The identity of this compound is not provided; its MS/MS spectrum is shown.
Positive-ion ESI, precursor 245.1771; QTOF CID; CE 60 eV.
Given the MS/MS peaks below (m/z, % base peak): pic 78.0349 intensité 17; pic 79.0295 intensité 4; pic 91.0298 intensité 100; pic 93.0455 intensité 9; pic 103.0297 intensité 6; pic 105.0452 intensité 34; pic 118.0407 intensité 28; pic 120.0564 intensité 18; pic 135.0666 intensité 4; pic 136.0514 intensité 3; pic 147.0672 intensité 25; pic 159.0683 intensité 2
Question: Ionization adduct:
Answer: [M+H]+
Question: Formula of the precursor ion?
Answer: C14H21N4+
Question: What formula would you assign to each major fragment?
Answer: 147.0672 C7H7N4+; 120.0564 C6H6N3+; 118.0407 C6H4N3+; 105.0452 C6H5N2+; 91.0298 C5H3N2+
Question: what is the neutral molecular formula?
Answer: C14H20N4
Question: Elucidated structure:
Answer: Cc1cc(C#N)nc(N2CC(C)(C)C2C(C)C)n1
